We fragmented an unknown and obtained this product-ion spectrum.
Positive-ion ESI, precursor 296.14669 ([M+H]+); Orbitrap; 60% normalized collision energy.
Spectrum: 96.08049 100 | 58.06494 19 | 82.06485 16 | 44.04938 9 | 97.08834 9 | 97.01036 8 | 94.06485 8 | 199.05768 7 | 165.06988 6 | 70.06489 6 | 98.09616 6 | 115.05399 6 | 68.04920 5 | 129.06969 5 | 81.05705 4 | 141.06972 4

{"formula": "C19H21NS", "class": "Cycloheptathiophenes", "name": "Pizotifen", "smiles": "CN1CCC(=C2c3ccccc3CCc3sccc32)CC1"}
